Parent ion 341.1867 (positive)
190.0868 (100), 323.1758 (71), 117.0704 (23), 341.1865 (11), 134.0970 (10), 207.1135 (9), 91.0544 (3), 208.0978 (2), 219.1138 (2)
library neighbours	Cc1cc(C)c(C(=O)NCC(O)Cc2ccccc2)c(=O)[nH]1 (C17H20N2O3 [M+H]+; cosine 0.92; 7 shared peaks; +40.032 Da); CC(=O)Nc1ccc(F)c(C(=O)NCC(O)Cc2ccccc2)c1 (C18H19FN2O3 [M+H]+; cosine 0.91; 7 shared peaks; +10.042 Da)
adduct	[M+H]+
neutral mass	340.1787
formula	C20H24N2O3
fragments	323.1758 C20H23N2O2+, 207.1135 C11H15N2O2+, 190.0868 C11H12NO2+, 134.0970 C9H12N+, 117.0704 C9H9+, 91.0544 C7H7+
diagnostic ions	91.0544 = benzyl/tropylium
name	N1-(2-hydroxy-3-phenylpropyl)-N3-propylbenzene-1,3-dicarboxamide
smiles	CCCNC(=O)c1cccc(C(=O)NCC(O)Cc2ccccc2)c1
instrument	Bruker timsTOF Pro 2
collision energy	20 eV
ccs	192.0
